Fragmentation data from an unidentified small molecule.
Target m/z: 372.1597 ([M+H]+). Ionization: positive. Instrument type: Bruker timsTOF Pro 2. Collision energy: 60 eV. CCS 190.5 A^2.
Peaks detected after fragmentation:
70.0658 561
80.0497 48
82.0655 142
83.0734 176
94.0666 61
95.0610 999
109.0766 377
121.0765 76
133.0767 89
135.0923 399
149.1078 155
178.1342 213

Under [M+H]+, neutral M equals 372.1597 - 1.0073 = 371.1524 Da.
Formula: C19H22ClN5O, +3.1 ppm, RDBE 11 (one of 74 candidates at 10 ppm).
MS2 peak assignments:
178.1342 C10H16N3+, loss of C9H7ClN2O
149.1078 C9H13N2+, loss of C10H10ClN3O
135.0923 C8H11N2+, loss of C11H12ClN3O
133.0767 C8H9N2+, loss of C11H14ClN3O
109.0766 C6H9N2+, loss of C13H14ClN3O
95.0610 C5H7N2+, loss of C14H16ClN3O
83.0734 C5H9N+, loss of C14H14ClN4O
82.0655 C5H8N+, loss of C14H15ClN4O
70.0658 C4H8N+, loss of C15H15ClN4O
Result: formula C19H22ClN5O, SMILES c1(Cl)cccc(-c2noc(CCN3CCCC(c4ccnn4C)C3)n2)c1
